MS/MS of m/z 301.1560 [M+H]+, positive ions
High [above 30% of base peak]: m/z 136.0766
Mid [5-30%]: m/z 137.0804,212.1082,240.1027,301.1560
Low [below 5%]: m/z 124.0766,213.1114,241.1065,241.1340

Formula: C17H20N2O3
Precursor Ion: C17H21N2O3+
Fragments: 240.1027 C15H14NO2+, 136.0766 C8H10NO+, 124.0766 C7H10NO+
Smiles: COC(C(=O)NCc1c(C)cc(C)[nH]c1=O)c1ccccc1
Name: N-[(4,6-dimethyl-2-oxo-1,2-dihydropyridin-3-yl)methyl]-2-methoxy-2-phenylacetamide
Instrument: Bruker timsTOF Pro 2
Collision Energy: 20 eV
